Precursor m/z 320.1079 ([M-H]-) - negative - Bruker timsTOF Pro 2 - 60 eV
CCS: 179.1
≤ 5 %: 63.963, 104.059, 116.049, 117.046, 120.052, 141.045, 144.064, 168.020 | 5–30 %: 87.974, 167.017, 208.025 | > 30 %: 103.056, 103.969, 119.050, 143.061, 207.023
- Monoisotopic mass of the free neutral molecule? 321.1147
- Elemental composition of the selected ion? C15H18N3O3S-
- Assign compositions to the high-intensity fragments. 167.017 C8H7O2S-, 103.056 C8H7-
- What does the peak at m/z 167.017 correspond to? C8H7O2S-
- Anyone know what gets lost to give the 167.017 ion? C7H11N3O
- Molecular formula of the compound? C15H19N3O3S
- Ring/double-bond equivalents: 8
- What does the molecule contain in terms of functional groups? aniline nitrogen, sulfonamide, benzene ring
- Compound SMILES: C=Cc1ccc(S(=O)(=O)Nc2nnc(CCC(C)C)o2)cc1
